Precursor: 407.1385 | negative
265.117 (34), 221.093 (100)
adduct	[M+Cl]-
candidate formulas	C20H24N2O5 (+1.6 ppm), C13H21F5N6O (-1.6 ppm), C14H25N6O4P (+4.3 ppm); 37 CHNOPSFCl formulas within 5 ppm
formula	C20H24N2O5
fragments	221.093 C11H13N2O3-
rdbe	10
name	3-Pyridinecarboxylic acid, 1,4-dihydro-6-(hydroxyphenylmethyl)-1-[2-[(3-methyl-1-oxobutyl)amino]ethyl]-4-oxo-
smiles	CC(C)CC(=O)NCCn1cc(C(=O)O)c(=O)cc1C(O)c1ccccc1
instrument	Orbitrap ID-X
collision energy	NCE 20%
